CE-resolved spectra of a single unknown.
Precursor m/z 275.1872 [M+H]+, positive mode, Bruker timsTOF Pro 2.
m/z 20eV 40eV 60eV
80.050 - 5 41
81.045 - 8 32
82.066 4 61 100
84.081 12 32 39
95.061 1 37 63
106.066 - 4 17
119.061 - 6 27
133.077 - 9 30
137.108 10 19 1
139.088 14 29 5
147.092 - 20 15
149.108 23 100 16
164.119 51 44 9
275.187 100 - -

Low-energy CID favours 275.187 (C15H23N4O+), whereas high-energy CID favours 82.066 (C5H8N+).
Question: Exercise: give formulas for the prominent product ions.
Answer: 164.119 C9H14N3+, 149.108 C9H13N2+, 147.092 C9H11N2+, 139.088 C7H11N2O+, 137.108 C8H13N2+, 133.077 C8H9N2+, 119.061 C7H7N2+, 106.066 C7H8N+
Question: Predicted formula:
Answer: C15H22N4O
Question: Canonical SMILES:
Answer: CC1(C)Cc2[nH]ncc2CN(C(=O)C23CC2CCN3)C1
